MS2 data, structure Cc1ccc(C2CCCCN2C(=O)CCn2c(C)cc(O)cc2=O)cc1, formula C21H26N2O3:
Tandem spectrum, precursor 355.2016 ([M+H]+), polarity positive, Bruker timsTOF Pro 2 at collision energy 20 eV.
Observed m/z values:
strong (>30%): 180.0662 [C9H10NO3+]
medium (5-30%): 126.0555 [C6H8NO2+] 176.1439 [C12H18N+] 230.1542 [C15H20NO+] 355.2018 [C21H27N2O3+]
weak (<5%): 159.1173 [C12H15+]
